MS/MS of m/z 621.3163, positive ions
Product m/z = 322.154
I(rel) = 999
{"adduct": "[2M+Na]+", "neutral_mass": "299.1634", "formula": "C17H21N3O2", "precursor_ion": "C34H42N6NaO4+", "fragments": "322.154 C17H21N3NaO2+", "smiles": "CCN1CCCC1CNC(=O)c1coc(-c2ccccc2)n1", "instrument": "Bruker timsTOF Pro 2", "collision_energy": "40 eV", "ccs": "257.9"}
